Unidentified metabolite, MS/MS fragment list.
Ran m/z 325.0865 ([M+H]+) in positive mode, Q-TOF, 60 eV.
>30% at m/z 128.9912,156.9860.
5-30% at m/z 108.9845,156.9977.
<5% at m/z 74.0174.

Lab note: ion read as [M+H]+, so M = 325.0865 - 1.0073 = 324.0792 Da.
Neutral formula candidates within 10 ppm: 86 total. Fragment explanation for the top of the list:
C14H14ClFN4O2 +0.9 ppm, 100%
C13H14FN4O3P +1.4 ppm, 100%
C9H19F2O8P +2.0 ppm, 100%
C10H15F2N4O4P -2.1 ppm, 100%
C14H16N2O5S +3.8 ppm, 100%
While C14H14ClFN4O2 and C9H19F2O8P explain an equal share of the peaks, the assignment goes to C14H14ClFN4O2 (+0.9 ppm, RDBE 9).
Interpretation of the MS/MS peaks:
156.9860 C7H3ClFO+, loss of C7H12N4O
128.9912 C6H3ClF+, loss of C8H12N4O2
108.9845 C6H2Cl+, loss of C8H13FN4O2
Pretty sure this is O=C(c1ccc(F)cc1Cl)N1CCC(n2cn[nH]c2=O)CC1 - formula checks out as C14H14ClFN4O2.
